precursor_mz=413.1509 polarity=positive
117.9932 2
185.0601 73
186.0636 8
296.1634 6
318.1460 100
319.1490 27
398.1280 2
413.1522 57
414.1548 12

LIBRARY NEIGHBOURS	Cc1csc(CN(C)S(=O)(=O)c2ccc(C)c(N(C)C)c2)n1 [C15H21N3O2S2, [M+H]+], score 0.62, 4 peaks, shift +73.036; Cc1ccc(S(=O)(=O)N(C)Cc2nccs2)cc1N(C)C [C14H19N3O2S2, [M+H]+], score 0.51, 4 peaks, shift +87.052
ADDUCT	[M+Na]+
CANDIDATE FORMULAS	C20H26N2O4S (+0.9 ppm), C13H32ClN4O3PS (-1.1 ppm), C17H33ClF2OS2 (-3.2 ppm), C24H18N6 (+6.1 ppm), C17H27F5O2S (-9.0 ppm); 116 CHNOPSFCl formulas within 10 ppm
FORMULA	C20H26N2O4S
PRECURSOR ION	C20H26N2NaO4S+
FRAGMENTS	318.1460 C19H21NNaO2+, 296.1634 C19H22NO2+, 185.0601 C12H9O2+
SMILES	COc1cc2ccccc2cc1C(=O)NCC1(NS(C)(=O)=O)CCCCC1
INSTRUMENT	Bruker timsTOF Pro 2
COLLISION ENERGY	40 eV
CCS	199.4
